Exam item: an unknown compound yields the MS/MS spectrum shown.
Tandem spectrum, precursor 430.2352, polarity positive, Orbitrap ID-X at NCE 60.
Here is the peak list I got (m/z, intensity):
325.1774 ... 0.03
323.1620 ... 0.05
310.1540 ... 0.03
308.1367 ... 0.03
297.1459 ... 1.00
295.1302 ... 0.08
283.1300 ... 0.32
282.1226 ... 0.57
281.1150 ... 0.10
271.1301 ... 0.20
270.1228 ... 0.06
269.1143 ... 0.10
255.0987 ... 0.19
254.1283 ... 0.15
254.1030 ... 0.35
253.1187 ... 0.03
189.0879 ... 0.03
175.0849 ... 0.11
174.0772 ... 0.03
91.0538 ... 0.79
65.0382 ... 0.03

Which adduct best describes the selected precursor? [M+H]+. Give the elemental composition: C24H27N7O. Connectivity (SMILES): COc1ccc(Nc2nc(N3CCN(Cc4ccccc4)CC3)nc3c2cnn3C)cc1.
